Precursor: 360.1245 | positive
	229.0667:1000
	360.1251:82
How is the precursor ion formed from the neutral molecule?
[M+H]+
Which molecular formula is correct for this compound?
C19H18FNO5
Loss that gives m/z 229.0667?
C5H9NO3
Substructures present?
carboxylic acid, amide, methoxy, benzene ring, morpholine, aryl fluoride
Propose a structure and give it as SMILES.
COc1ccc(-c2ccc(C(=O)N3CCOC(C(=O)O)C3)c(F)c2)cc1
Instrument:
Bruker timsTOF Pro 2
Which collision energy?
20 eV
Collision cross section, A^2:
185.0
